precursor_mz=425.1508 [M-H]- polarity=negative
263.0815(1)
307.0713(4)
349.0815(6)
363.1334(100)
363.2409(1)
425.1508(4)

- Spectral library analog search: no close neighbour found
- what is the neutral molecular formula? C23H23FN2O5
- For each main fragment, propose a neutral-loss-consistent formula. 363.1334 C21H19N2O4-; 349.0815 C19H13N2O5-; 307.0713 C17H11N2O4-
- What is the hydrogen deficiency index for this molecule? 13
- Which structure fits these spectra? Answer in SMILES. COc1ccc2c(c1)c(C(=O)Nc1cc(C(=O)OC(C)(C)C)ccc1F)cn2C(C)=O
- Name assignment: CBP/p300-IN-1
- MS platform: Orbitrap ID-X
- Collision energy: NCE 20
